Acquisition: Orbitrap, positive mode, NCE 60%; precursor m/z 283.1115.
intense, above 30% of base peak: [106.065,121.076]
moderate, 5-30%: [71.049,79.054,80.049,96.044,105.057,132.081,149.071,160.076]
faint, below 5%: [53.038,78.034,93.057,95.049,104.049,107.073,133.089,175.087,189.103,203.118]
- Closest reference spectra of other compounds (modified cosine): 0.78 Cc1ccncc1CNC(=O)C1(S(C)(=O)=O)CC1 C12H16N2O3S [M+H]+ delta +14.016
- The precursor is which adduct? [M+H]+
- Deduce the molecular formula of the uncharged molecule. C13H18N2O3S
- Determine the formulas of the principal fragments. 121.076 C7H9N2+, 106.065 C7H8N+, 96.044 C5H6NO+
- Structure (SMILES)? CC(NC(=O)C1(S(C)(=O)=O)CCC1)c1cccnc1
- What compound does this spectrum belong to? 1-methanesulfonyl-N-[1-(pyridin-3-yl)ethyl]cyclobutane-1-carboxamide
